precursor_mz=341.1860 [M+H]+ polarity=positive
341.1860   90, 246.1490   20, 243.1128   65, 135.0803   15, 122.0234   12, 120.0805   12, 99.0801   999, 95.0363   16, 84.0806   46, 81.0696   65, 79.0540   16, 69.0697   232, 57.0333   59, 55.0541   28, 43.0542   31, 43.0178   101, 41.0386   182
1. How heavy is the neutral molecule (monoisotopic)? 340.1787
2. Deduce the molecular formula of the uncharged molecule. C20H24N2O3
3. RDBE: 10
4. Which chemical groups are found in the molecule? amide; benzene ring; pyridine
5. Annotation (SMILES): CCN(C(=O)c1ccnc(OCC2CCOCC2)c1)c1ccccc1
6. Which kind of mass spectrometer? Orbitrap ID-X, MSn scans merged into one pseudo-MS2
7. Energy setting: stepped or merged NCE 15/20/40/60
